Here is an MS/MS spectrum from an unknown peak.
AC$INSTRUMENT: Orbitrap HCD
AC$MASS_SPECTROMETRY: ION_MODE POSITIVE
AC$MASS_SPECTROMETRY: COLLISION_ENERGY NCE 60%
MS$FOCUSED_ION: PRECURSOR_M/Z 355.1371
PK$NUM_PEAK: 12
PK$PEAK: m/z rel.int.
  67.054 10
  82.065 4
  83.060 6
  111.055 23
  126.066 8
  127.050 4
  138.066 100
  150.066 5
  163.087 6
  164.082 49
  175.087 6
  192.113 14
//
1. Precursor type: [M+H]+
2. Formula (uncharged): C16H17F3N4O2
3. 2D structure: Cn1ccnc(N2CCC(COc3cccc(C(F)(F)F)n3)C2)c1=O
